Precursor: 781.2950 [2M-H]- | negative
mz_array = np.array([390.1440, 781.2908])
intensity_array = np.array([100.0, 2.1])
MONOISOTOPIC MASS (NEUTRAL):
391.1508
Assigned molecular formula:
C20H20F3N3O2
Instrument:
Bruker timsTOF Pro 2
Collision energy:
20 eV
CCS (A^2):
265.6
